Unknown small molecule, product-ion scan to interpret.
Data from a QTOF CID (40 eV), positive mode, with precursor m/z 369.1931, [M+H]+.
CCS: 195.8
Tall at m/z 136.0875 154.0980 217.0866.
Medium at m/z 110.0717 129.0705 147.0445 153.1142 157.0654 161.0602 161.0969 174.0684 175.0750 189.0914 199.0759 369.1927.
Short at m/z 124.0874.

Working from [M+H]+: M = 369.1931 - 1.0073 = 368.1858 Da.
Against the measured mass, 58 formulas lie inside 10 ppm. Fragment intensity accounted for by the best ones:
C13H24N10OS +0.8 ppm, 100%
C20H24N4O3 +2.7 ppm, 100%
C15H25ClN8O +5.0 ppm, 100%
Tie-break: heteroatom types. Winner C20H24N4O3 (+2.7 ppm, RDBE 11); runner-up C13H24N10OS needs more element kinds.
Subformula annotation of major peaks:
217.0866 C13H13O3+, loss of C7H12N4
189.0914 C12H13O2+, loss of C8H12N4O
161.0602 C10H9O2+, loss of C10H16N4O
153.1142 C7H13N4+, loss of C13H12O3
136.0875 C7H10N3+, loss of C13H15NO3
Structure: c1cc(OC)cc2c1OCCC21CC1C(=O)NC1CCc2nc(C)nn2C1 (C20H24N4O3).
Mirror-image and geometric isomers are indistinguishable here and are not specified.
